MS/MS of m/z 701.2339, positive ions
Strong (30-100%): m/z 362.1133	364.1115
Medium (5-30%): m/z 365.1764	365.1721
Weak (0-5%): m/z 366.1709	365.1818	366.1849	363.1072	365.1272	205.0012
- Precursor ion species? [2M+Na]+
- Molecular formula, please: C17H22ClNO4
- MS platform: Bruker timsTOF Pro 2
- Which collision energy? 40 eV
- Collision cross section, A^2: 265.2
